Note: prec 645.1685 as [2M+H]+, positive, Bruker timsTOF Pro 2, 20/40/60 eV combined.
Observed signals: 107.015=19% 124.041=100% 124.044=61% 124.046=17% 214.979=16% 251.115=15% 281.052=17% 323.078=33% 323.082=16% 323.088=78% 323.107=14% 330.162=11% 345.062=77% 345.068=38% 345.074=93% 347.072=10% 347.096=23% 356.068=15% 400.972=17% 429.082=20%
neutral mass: 322.0799
precursor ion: C24H33F4N4O8S2+
fragments: 124.044 C3H10NO2S+
formula: C12H16F2N2O4S
rdbe: 5
groups: sulfone, urea, benzene ring, aryl fluoride
smiles: CS(=O)(=O)CCNC(=O)NCCOc1ccc(F)cc1F
name: 1-[2-(2,4-difluorophenoxy)ethyl]-3-(2-methanesulfonylethyl)urea
